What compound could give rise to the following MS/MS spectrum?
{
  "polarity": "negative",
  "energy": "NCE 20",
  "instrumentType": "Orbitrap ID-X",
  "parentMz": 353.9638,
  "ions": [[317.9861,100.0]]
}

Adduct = [M+Cl]-
Formula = C11H11Cl2N3O2S
Smiles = Cc1nn(C)cc1S(=O)(=O)Nc1ccc(Cl)c(Cl)c1
